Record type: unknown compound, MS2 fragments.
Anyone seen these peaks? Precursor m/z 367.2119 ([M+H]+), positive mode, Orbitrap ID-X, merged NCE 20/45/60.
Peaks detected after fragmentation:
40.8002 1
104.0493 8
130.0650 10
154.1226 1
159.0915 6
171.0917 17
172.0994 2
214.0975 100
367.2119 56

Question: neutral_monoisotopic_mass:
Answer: 366.2056
Question: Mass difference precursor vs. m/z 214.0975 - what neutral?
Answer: C9H15NO
Question: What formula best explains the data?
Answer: C21H26N4O2
Question: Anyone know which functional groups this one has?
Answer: methoxy, urea, benzene ring, pyrrolidine, imidazole
Question: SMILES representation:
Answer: COC1C2CC3CN(C(=O)NCc4cnc(C)n4-c4ccccc4)C1C3C2
